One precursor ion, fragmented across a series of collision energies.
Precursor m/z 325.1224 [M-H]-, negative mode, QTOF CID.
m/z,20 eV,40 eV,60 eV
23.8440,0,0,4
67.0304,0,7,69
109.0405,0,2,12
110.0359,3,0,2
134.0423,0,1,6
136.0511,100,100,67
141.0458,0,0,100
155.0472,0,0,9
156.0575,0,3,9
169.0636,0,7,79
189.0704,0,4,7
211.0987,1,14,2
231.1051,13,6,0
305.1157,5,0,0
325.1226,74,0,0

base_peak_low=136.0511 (C6H6N3O-); base_peak_high=141.0458 (C9H5N2-)
Fragments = 231.1051 C12H12FN4-; 211.0987 C12H11N4-; 141.0458 C9H5N2-; 136.0511 C6H6N3O-; 109.0405 C5H5N2O-; 67.0304 C3H3N2-
Formula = C16H15FN6O
Smiles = O=C(c1cc[nH]n1)N1CCn2c(Cc3ccccc3F)nnc2C1
Name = 3-{3-[(2-fluorophenyl)methyl]-5H,6H,7H,8H-[1,2,4]triazolo[4,3-a]pyrazine-7-carbonyl}-1H-pyrazole
